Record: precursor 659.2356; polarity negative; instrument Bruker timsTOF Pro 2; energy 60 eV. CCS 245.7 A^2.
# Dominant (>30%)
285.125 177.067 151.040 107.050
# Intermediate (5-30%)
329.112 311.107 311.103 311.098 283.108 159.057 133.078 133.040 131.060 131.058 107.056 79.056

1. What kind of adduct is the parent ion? [2M-H]-
2. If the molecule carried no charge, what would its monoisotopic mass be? 330.1216
3. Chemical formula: C17H18N2O5
4. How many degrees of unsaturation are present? 10
5. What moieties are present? carboxylic acid, amide, carbamate, benzene ring
6. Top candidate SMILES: O=C(Nc1ccc(N2CCOC2=O)cc1)C1CC=CCC1C(=O)O
7. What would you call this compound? 6-{[4-(2-oxo-1,3-oxazolidin-3-yl)phenyl]carbamoyl}cyclohex-3-ene-1-carboxylic acid
